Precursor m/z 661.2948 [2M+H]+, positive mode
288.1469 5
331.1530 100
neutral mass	330.1440
formula	C15H18N6O3
smiles	NC(=O)c1ncn(C2CCCN(C(=O)Cc3cncc(O)c3)C2)n1
name	1-{1-[2-(5-hydroxypyridin-3-yl)acetyl]piperidin-3-yl}-1H-1,2,4-triazole-3-carboxamide
instrument	Bruker timsTOF Pro 2
collision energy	40 eV
ccs	250.0
